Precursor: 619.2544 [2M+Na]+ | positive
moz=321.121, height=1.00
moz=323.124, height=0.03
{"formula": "C17H18N2O3", "instrument": "Bruker timsTOF Pro 2", "collision_energy": "20 eV", "ccs": "244.4"}
